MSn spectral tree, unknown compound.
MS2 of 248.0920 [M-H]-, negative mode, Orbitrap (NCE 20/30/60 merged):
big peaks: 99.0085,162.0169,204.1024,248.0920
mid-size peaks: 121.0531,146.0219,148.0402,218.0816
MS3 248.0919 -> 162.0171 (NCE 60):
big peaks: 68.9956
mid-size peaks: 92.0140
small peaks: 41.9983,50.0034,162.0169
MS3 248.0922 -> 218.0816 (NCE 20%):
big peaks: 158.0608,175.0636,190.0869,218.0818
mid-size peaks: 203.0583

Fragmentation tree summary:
C13H14NO4- -(CH2O)-> C12H12NO3-
- Which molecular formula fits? C13H15NO4
- Compound: 1-(2-methoxy-5-methylphenyl)-5-oxopyrrolidine-3-carboxylic acid
- In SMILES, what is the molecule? C1C(=O)N(c2cc(C)ccc2OC)CC1C(=O)O
